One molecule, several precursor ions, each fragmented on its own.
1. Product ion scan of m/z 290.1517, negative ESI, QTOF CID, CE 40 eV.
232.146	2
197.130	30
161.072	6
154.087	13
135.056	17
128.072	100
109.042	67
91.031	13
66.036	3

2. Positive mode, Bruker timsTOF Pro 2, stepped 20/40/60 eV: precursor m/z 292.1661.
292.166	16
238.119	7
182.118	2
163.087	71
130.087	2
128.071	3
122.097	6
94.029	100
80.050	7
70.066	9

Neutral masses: 291.1590 from 290.1517 as [M-H]-, 291.1588 from 292.1661 as [M+H]+.
{"formula": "C15H21N3O3", "fragments": "from the [M+H]+ precursor, 238.119 C11H16N3O3+; 163.087 C9H11N2O+; 94.029 C5H4NO+; 80.050 C5H6N+; 70.066 C4H8N+", "smiles": "O=C(O)CN(CC1CC1)C1CC(NC(=O)c2ccc[nH]2)C1"}
